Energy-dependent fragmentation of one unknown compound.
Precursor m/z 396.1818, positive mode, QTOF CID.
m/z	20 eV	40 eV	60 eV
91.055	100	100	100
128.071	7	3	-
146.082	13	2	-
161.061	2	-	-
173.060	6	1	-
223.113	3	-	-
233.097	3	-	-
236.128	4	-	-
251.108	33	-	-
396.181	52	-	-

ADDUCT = [M+H]+
FORMULA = C23H25NO5
SMILES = O=C(O)CC1CN(C(=O)C2CC2c2ccc(OCc3ccccc3)cc2)CCO1
